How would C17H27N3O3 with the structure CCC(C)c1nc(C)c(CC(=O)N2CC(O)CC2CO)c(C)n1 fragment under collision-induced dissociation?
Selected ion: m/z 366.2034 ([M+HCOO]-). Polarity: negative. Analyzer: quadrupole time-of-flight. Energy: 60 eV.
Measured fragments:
96.047 4
116.072 21
149.108 8
173.071 43
175.087 4
177.140 100
203.120 61
CCS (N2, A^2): 197.7
